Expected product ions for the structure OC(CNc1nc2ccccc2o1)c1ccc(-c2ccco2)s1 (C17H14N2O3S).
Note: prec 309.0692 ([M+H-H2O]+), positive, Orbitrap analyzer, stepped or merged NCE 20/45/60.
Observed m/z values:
103.0538 5
115.0538 9
123.0258 4 C7H7S+
147.0259 27 C9H7S+
175.0210 12 C10H7OS+
176.0287 22 C10H8OS+
187.0321 4
216.0348 27
217.0187 6
252.0472 3
280.0424 13
309.0691 100 C17H13N2O2S+
